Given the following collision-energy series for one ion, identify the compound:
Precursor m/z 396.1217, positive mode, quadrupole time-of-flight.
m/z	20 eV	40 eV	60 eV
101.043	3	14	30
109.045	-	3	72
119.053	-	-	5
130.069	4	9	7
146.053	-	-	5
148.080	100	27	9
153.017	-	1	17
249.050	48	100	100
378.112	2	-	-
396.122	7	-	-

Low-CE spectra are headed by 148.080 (C6H14NOS+); high-CE spectra are headed by 249.050 (C12H10FN2OS+).
{"adduct": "[M+H]+", "fragments": "249.050 C12H10FN2OS+; 148.080 C6H14NOS+; 109.045 C7H6F+; 101.043 C5H9S+", "formula": "C18H22FN3O2S2", "smiles": "Cc1nc(NC(=O)N2CCS(=O)CC(C)C2)sc1Cc1ccccc1F"}
